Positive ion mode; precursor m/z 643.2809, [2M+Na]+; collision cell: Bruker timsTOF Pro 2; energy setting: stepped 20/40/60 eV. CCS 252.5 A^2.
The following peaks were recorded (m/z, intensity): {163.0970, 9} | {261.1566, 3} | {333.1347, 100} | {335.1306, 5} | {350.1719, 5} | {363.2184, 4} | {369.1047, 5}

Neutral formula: C16H23ClN2O2
Inferred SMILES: CC(Oc1ccc(Cl)cc1C)C(=O)N1CCC(CNC)C1
